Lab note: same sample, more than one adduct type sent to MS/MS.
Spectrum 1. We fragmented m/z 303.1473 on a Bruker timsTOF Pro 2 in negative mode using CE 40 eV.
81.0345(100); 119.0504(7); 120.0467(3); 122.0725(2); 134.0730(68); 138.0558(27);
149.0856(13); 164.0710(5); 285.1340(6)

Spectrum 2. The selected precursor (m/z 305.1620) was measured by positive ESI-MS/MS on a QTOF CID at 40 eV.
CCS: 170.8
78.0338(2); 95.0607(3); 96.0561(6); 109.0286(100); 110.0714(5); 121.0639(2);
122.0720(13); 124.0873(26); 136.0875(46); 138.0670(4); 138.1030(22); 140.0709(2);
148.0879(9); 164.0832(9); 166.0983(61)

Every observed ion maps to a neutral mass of 304.1546 from 303.1473 as [M-H]-; 304.1547 from 305.1620 as [M+H]+.
formula	C15H20N4O3
fragments	from the [M+H]+ precursor, 166.0983 C8H12N3O+, 138.1030 C7H12N3+, 136.0875 C7H10N3+, 124.0873 C6H10N3+, 109.0286 C6H5O2+
smiles	Cc1n[nH]c(C2CCOC2CN(C)C(=O)c2occc2C)n1
